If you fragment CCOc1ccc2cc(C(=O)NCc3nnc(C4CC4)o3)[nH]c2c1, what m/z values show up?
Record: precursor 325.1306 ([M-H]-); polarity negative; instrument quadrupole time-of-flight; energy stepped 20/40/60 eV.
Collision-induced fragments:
strong (>30%): 325.1281 [C17H17N4O3-] 296.0906 [C15H12N4O3-]
medium (5-30%): 215.0827 [C12H11N2O2-] 184.0251 131.0382 109.0405 [C5H5N2O-] 84.0453
Collision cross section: 195.1
